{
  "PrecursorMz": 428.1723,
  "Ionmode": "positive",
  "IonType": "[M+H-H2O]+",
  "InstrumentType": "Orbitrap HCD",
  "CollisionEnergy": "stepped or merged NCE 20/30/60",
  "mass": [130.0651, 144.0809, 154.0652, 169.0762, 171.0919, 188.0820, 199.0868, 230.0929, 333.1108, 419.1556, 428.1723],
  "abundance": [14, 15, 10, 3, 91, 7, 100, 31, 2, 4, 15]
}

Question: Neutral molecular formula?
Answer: C24H23N5O4
Question: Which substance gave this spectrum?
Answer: Fumiquinazoline a
Question: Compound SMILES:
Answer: CC1NC2N(C1=O)c1ccccc1C2(O)CC1C(=O)NC(C)c2nc3ccccc3c(=O)n21
Question: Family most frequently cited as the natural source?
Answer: Trichocomaceae
